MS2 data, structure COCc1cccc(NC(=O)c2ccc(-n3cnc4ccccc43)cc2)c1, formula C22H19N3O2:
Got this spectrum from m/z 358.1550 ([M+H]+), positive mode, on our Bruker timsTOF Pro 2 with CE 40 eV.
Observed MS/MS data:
358.155	100
132.045	95
326.129	66
327.136	60
194.085	50
298.134	36
299.141	33
221.071	28
325.121	22
272.130	13
271.123	8
193.077	8
283.121	7
207.093	6
297.126	6
308.118	5
